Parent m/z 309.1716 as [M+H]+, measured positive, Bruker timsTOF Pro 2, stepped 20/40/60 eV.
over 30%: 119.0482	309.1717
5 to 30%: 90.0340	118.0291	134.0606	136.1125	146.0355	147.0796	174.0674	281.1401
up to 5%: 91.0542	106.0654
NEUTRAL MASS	308.1637
PRECURSOR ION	C18H21N4O+
FRAGMENTS	146.0355 C7H4N3O+; 134.0606 C8H8NO+; 119.0482 C8H7O+
FORMULA	C18H20N4O
RDBE	11
GROUPS	amide; benzene ring
SMILES	CCN(C(=O)c1ccc2c(c1)nnn2CC)c1cccc(C)c1
